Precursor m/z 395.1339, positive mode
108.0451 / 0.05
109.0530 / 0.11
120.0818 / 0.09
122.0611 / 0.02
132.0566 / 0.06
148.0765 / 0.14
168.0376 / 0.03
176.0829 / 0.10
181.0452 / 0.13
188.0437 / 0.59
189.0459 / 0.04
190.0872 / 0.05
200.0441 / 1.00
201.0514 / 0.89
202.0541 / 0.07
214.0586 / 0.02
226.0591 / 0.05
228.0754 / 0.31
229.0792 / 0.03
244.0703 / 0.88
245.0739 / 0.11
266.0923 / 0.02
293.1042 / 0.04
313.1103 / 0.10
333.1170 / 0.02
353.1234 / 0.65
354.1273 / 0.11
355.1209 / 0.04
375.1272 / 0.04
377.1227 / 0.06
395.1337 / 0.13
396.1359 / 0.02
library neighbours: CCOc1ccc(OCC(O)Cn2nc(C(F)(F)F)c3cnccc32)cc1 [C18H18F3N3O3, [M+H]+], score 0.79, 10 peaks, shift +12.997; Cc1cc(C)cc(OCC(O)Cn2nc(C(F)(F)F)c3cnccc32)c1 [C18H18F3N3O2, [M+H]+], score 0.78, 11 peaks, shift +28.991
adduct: [M+H]+
neutral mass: 394.1253
formula: C18H17F3N4O3
fragments: 353.1234 C16H16F3N4O2+, 244.0703 C10H9F3N3O+, 200.0441 C8H5F3N3+
smiles: n1(CC(O)COc2ccc(NC(C)=O)cc2)nc(C(F)(F)F)c2cnccc21
instrument: Bruker timsTOF Pro 2
collision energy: 40 eV
ccs: 176.5
